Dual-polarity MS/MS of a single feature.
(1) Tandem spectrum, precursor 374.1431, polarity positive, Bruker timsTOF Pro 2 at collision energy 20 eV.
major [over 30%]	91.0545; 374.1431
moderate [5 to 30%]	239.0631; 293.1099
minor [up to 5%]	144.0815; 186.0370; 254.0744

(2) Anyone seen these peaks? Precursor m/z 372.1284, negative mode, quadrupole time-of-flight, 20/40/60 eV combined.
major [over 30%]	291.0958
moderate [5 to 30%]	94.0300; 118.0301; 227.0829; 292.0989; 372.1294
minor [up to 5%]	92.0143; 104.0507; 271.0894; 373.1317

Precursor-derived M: 373.1358 from 374.1431 as [M+H]+; 373.1357 from 372.1284 as [M-H]-.
- Molecular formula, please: C18H17F2N5O2
- Exercise: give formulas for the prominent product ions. from the [M-H]- precursor, 291.0958 C15H13F2N2O2-; 227.0829 C13H11N2O2-; 118.0301 C7H4NO-; 104.0507 C7H6N-; 94.0300 C5H4NO-
- Molecular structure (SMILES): O=C(c1cccc(OCC(F)F)n1)N(Cc1ccccc1)Cc1c[nH]nn1
- Identify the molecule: N-benzyl-6-(2,2-difluoroethoxy)-N-[(1H-1,2,3-triazol-4-yl)methyl]pyridine-2-carboxamide
